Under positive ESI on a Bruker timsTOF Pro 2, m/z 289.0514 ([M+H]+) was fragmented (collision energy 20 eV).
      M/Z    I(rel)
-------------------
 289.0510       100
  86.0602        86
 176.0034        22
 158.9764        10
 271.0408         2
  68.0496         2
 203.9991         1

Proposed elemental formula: C12H14Cl2N2O2. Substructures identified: amide, alcohol, secondary amine, benzene ring, pyrrolidine, aryl chloride. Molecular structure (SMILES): O=C(NCc1c(Cl)cccc1Cl)C1CC(O)CN1.
